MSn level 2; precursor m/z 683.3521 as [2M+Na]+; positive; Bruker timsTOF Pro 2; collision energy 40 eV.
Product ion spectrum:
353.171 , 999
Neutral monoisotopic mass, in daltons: 330.1804. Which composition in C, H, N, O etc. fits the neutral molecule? C16H22N6O2. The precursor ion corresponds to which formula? C32H44N12NaO4+.
